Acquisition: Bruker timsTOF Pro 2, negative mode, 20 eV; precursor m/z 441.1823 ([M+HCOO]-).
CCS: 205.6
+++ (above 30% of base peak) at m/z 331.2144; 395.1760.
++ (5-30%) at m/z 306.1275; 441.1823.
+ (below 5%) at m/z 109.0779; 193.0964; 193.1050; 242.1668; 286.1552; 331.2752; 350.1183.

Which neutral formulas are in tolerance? C18H28N4O4S (+2.5 ppm), C17H31Cl2FN4O (-4.5 ppm), C17H32O8S (+5.8 ppm); 92 CHNOPSFCl formulas within 10 ppm. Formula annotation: C18H28N4O4S. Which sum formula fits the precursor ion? C19H29N4O6S-. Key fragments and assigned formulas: 395.1760 C18H27N4O4S-; 331.2144 C18H27N4O2-; 306.1275 C15H20N3O2S-; 242.1668 C15H20N3-. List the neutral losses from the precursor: CH2O2 (formic acid from the adduct) to 395.1760. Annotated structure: CCn1nc(C(C)C)cc1C(=O)N1CC2(C1)C(C(=O)N(C)C)CCS2(=O)=O.
